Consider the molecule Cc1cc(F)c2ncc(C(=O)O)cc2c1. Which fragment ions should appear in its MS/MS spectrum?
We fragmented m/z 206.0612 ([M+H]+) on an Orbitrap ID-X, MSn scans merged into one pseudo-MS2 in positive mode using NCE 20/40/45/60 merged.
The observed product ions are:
m/z:103.0542 ab:8; m/z:113.0385 ab:8; m/z:115.0542 ab:31; m/z:140.0495 ab:18 assignment:C10H6N+; m/z:141.0573 ab:31 assignment:C10H7N+; m/z:142.0651 ab:28 assignment:C10H8N+; m/z:158.0600 ab:13 assignment:C10H8NO+; m/z:160.0556 ab:12 assignment:C10H7FN+; m/z:162.0713 ab:24 assignment:C10H9FN+; m/z:178.0663 ab:51 assignment:C10H9FNO+; m/z:186.0549 ab:11 assignment:C11H8NO2+; m/z:206.0612 ab:100 assignment:C11H9FNO2+
